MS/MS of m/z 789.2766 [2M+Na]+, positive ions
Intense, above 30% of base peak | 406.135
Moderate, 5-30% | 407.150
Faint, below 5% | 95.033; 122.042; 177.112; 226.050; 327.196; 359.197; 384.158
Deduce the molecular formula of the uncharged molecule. C21H19F2N3O2
SMILES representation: O=C(Cc1ccccc1F)N1CCCC(c2nc(-c3ccc(F)cc3)no2)C1
Which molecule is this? 2-(2-fluorophenyl)-1-{3-[3-(4-fluorophenyl)-1,2,4-oxadiazol-5-yl]piperidin-1-yl}ethan-1-one
Which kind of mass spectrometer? Bruker timsTOF Pro 2
Energy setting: 20/40/60 eV combined
CCS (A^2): 260.7
